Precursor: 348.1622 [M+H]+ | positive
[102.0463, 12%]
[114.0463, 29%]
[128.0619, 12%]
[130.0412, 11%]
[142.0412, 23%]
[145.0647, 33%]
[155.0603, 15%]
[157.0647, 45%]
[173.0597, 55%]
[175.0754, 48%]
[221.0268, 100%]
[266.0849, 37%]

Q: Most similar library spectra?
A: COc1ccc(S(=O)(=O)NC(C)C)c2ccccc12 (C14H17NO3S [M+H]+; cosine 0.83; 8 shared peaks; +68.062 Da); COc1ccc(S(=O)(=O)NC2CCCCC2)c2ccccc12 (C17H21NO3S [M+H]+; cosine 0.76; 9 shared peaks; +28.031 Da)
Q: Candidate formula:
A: C19H25NO3S
Q: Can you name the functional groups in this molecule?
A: methoxy; sulfonamide; benzene ring
Q: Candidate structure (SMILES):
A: O=S(=O)(c1ccc(OC)c2ccccc12)N(CC)C1CCCCC1
Q: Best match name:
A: N-cyclohexyl-N-ethyl-4-methoxynaphthalene-1-sulfonamide
Q: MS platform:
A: Orbitrap ID-X, MSn scans merged into one pseudo-MS2
Q: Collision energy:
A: merged NCE 15/20/40/60
